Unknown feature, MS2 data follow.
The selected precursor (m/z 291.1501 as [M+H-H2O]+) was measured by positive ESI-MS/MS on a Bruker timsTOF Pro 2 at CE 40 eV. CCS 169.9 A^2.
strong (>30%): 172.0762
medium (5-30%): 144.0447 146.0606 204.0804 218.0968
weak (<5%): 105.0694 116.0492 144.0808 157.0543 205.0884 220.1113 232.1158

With [M+H-H2O]+ as the ion type, we get M = 291.1501 + 17.0033 = 308.1534.
Within 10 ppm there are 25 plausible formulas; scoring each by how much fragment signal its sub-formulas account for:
C16H21FN2O3 -0.8 ppm, 87%
C10H22FN6O2P +2.6 ppm, 92%
C19H20N2O2 +3.0 ppm, 98%
C12H17FN8O +8.0 ppm, 98%
Coverage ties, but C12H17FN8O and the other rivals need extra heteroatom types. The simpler C19H20N2O2 is right (+3.0 ppm; RDBE 11).
Proposed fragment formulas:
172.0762 C11H10NO+, loss of C8H9N
146.0606 C9H8NO+, loss of C10H11N
144.0808 C10H10N+, loss of C9H9NO
144.0447 C9H6NO+, loss of C10H13N
116.0492 C8H6N+, loss of C11H13NO
Give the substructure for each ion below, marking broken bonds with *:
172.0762 *C(=O)c1cn(CC)c2ccccc12
146.0606 *Cc1cccc(CNC(*)=O)c1
144.0808 *c1cn(CC)c2ccccc12
144.0447 *C(=O)c1cn(*)c2ccccc12
On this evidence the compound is 1-ethyl-N-{[3-(hydroxymethyl)phenyl]methyl}-1H-indole-3-carboxamide (C19H20N2O2), SMILES CCn1cc(C(=O)NCc2cccc(CO)c2)c2ccccc21.
